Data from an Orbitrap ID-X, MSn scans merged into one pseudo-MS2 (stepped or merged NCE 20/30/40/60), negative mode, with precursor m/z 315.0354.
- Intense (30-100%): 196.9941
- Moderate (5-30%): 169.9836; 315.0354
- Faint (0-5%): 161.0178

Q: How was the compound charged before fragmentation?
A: [M-H]-
Q: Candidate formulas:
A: C12H3F3N8 (-1.9 ppm), C14H6F6N2 (-2.7 ppm), C9H15ClF5O2P (+2.7 ppm), C16H13ClN2OS (-3.3 ppm), C10H12ClF3N2O4 (-3.5 ppm); 40 CHNOPSFCl formulas within 5 ppm
Q: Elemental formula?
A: C16H13ClN2OS
Q: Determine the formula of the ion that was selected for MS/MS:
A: C16H12ClN2OS-
Q: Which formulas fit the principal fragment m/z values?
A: 196.9941 C8H6ClN2S-; 169.9836 C7H5ClNS-
Q: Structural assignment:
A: Cc1cc2sc(NC(=O)Cc3ccccc3)nc2cc1Cl
